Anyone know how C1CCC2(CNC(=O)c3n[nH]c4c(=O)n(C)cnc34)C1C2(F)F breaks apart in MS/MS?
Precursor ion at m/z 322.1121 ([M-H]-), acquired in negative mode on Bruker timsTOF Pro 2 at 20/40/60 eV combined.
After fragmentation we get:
strong (>30%): 322.1127 [C14H14F2N5O2-] 134.0236 149.0470 [C6H5N4O-] 106.0292
medium (5-30%): 107.0128 272.1157 [C13H14N5O2-] 302.1068 [C14H13FN5O2-]
